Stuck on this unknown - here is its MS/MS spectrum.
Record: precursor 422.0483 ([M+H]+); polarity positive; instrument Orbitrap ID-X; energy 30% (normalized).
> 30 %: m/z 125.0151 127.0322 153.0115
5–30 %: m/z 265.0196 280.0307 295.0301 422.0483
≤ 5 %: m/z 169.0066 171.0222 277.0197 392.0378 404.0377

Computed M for [M+H]+: 422.0483 - 1.0073 = 421.0410
Mass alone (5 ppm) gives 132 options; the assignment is C19H17Cl2N3O2S, error -2.0 ppm, RDBE 12.
Subformula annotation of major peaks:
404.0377 C19H16Cl2N3OS+, loss of water (H2O)
392.0378 C18H16Cl2N3OS+, loss of formaldehyde (CH2O)
295.0301 C13H12ClN2O2S+, loss of C6H6ClN
280.0307 C12H11ClN3OS+, loss of C7H7ClO
277.0197 C13H10ClN2OS+, loss of C6H8ClNO
265.0196 C12H10ClN2OS+, loss of C7H8ClNO
153.0115 C6H5N2OS+, loss of C13H13Cl2NO
127.0322 C5H7N2S+, loss of C14H11Cl2NO2
125.0151 C7H6Cl+, loss of C12H12ClN3O2S; chlorobenzyl
Fragment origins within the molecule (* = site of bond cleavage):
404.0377 *Cc1cnc(SCC(=O)Nc2cccc(Cl)c2)n1Cc1ccc(Cl)cc1
392.0378 *c1cnc(SCC(=O)Nc2cccc(Cl)c2)n1Cc1ccc(Cl)cc1
295.0301 *C(=O)CSc1ncc(CO)n1Cc1ccc(Cl)cc1
277.0197 *Cc1cnc(SCC(*)=O)n1Cc1ccc(Cl)cc1
Candidate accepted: O=C(CSc1ncc(CO)n1Cc1ccc(Cl)cc1)Nc1cccc(Cl)c1, C19H17Cl2N3O2S.
